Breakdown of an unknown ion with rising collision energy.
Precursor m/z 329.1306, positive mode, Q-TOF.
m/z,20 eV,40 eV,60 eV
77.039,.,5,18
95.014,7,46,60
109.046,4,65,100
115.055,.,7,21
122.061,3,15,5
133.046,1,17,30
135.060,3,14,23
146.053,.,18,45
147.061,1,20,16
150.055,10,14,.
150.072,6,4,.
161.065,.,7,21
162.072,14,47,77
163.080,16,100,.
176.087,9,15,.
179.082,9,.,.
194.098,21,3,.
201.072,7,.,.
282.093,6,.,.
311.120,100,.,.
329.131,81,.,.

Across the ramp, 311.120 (C18H16FN2O2+) is the base peak at the low end and 109.046 (C7H6F+) at the high end.
Give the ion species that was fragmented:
[M+H]+
Note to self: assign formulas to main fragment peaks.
311.120 C18H16FN2O2+; 194.098 C11H13FNO+; 176.087 C11H11FN+; 163.080 C10H10FN+; 162.072 C10H9FN+; 161.065 C10H8FN+; 150.055 C8H8NO2+; 147.061 C10H8F+
What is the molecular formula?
C18H17FN2O3
What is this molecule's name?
5-(4-fluorophenyl)-1-{[5-(furan-2-yl)-1,2-oxazol-3-yl]methyl}pyrrolidin-3-ol
Proposed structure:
OC1CC(c2ccc(F)cc2)N(Cc2cc(-c3ccco3)on2)C1
